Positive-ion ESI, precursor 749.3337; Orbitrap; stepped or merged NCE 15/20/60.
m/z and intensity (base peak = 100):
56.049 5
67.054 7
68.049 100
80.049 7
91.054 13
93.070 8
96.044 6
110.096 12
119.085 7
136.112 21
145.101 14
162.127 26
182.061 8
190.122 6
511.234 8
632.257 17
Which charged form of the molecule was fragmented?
[M+NH4]+
Anyone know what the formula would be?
C35H46FN5O9S
Can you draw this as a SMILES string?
C1CCCCC=CC2CC2(C(=O)NS(=O)(=O)C2CC2)NC(=O)C2CC(OC(=O)N3Cc4cccc(F)c4C3)CN2C(=O)C1NC(=O)OC(C)(C)C
Q: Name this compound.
Danoprevir
